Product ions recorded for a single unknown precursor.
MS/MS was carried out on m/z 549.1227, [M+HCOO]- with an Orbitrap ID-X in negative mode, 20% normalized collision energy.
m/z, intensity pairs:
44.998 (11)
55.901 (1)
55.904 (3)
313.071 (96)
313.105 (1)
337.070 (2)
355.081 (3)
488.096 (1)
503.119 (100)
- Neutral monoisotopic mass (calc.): 504.1268
- What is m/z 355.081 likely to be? C19H15O7-
- Which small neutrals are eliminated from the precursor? CH2O2 (formic acid from the adduct) to 503.119
- What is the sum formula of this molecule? C24H24O12
- What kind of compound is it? Flavonoids
- Biosynthetic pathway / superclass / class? Shikimates and Phenylpropanoids > Flavonoids > Flavones
- Structure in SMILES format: COC(=O)C1OC(Oc2cc3oc(-c4ccc(OC)cc4)cc(=O)c3c(O)c2OC)C(O)C(O)C1O
- Proposed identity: Comanthosid A
